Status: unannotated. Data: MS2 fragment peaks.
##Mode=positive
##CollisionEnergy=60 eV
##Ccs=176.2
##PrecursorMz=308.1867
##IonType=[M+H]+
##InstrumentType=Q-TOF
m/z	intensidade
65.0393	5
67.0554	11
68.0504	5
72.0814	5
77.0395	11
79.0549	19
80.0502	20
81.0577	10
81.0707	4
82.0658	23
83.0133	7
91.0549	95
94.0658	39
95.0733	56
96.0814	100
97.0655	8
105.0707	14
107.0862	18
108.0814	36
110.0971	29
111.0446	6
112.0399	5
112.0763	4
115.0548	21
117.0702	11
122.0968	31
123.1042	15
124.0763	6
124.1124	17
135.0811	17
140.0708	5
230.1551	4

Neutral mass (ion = [M+H]+): 308.1867 - 1.0073 = 307.1794 Da.
Neutral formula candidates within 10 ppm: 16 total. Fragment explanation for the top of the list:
C17H25NO4 +3.5 ppm, 100%
C15H22FN5O -4.6 ppm, 97%
C17H26ClN3 -6.8 ppm, 94%
On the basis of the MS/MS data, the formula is C17H25NO4 (+3.5 ppm; 6 rings and double bonds).
My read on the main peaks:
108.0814 C7H10N+, loss of C10H16O4
96.0814 C6H10N+, loss of C11H16O4
95.0733 C6H9N+, loss of C11H17O4
94.0658 C6H8N+, loss of C11H18O4
91.0549 C7H7+, loss of C10H19NO4
Bond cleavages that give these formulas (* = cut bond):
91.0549 *c1cccc(C)c1
The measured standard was 3-(methoxymethyl)-1-[2-(3-methylphenoxy)ethyl]piperidine-3-carboxylic acid (C17H25NO4), SMILES COCC1(C(=O)O)CCCN(CCOc2cccc(C)c2)C1.
